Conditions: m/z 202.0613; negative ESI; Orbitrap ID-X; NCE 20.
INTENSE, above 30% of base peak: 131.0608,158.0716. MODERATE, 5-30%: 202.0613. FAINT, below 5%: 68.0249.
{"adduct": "[M-H]-", "formula": "C10H9N3O2", "precursor_ion": "C10H8N3O2-", "fragments": "158.0716 C9H8N3-", "groups": "carboxylic acid, benzene ring", "name": "3-methyl-4-(1H-1,2,4-triazol-1-yl)benzoic acid", "smiles": "Cc1cc(C(=O)O)ccc1-n1cncn1"}
